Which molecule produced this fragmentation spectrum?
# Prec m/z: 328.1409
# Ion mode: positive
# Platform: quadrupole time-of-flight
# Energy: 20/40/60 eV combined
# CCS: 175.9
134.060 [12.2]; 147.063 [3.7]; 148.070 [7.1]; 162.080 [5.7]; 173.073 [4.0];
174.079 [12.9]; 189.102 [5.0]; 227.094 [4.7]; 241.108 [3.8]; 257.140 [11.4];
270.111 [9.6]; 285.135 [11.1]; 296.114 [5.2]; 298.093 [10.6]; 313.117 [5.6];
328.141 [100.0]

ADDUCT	[M+H]+
NEUTRAL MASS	327.1331
PRECURSOR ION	C16H18N5O3+
FRAGMENTS	313.117 C15H15N5O3+; 298.093 C14H12N5O3+; 296.114 C15H14N5O2+; 134.060 C8H8NO+
NEUTRAL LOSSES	CH3 (a methyl radical) to 313.117; CH4O (methanol) to 296.114
FORMULA	C16H17N5O3
RDBE	11
GROUPS	methoxy, aniline nitrogen, benzene ring, imidazole, pyrimidine
SMILES	n1(C)c(=O)[nH]c(=O)c2c1nc1n2CCN1c1cc(C)ccc1OC
NAME	8-(2-methoxy-5-methylphenyl)-1-methyl-1H,2H,3H,4H,6H,7H,8H-imidazo[1,2-g]purine-2,4-dione
